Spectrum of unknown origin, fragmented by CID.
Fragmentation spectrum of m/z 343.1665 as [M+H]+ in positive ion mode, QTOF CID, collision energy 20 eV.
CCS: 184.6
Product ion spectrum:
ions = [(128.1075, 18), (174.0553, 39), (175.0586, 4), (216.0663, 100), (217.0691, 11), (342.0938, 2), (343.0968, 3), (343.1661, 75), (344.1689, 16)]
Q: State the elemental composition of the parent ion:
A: C19H23N2O4+
Q: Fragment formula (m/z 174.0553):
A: C10H8NO2+
Q: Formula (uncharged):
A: C19H22N2O4
Q: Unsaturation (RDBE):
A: 10
Q: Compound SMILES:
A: c1(C)ccc2c(c1)C(=O)N(CCC(=O)N1CCOC3CCCC31)C2=O
